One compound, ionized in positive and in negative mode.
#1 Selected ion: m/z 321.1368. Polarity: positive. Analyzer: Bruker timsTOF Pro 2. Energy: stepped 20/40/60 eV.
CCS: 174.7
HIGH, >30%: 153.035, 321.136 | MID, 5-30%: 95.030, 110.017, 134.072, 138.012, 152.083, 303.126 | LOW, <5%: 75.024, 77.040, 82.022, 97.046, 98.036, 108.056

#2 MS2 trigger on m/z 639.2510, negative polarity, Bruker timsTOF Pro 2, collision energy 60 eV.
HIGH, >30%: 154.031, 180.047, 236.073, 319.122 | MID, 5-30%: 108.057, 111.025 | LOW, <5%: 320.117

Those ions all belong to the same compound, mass 320.1295 from 321.1368 as [M+H]+, 320.1291 from 639.2510 as [2M-H]-.
1. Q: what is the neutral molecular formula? C15H17FN4O3
2. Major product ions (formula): from the [2M-H]- precursor, 319.122 C15H16FN4O3-; 236.073 C12H11FNO3-; 180.047 C9H7FNO2-; 154.031 C7H5FNO2-; 108.057 C5H6N3-
3. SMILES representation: C1(c2ncn[nH]2)CCC(CNC(=O)c2cc(F)ccc2OC)O1
